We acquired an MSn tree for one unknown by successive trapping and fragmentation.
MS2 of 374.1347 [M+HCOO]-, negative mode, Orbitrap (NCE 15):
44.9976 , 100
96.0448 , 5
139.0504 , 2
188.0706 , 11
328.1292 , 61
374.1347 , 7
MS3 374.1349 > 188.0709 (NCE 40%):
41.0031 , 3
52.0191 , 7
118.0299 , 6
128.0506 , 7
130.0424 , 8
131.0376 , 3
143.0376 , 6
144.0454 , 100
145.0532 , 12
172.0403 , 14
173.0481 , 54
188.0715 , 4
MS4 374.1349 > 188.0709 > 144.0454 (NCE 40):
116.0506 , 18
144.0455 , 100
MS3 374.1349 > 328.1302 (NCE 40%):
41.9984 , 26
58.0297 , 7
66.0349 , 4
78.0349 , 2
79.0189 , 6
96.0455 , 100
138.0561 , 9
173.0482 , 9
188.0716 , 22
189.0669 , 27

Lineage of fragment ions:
C18H20N3O6- -(C7H10N2O4)-> C11H10NO2- -(C2H4O)-> C9H6NO-
C18H20N3O6- -(CH2O2)-> C17H18N3O4-
State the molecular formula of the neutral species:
C17H19N3O4
Give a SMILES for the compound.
COc1cccc(N2CC(NC(=O)NCc3ccco3)CC2=O)c1
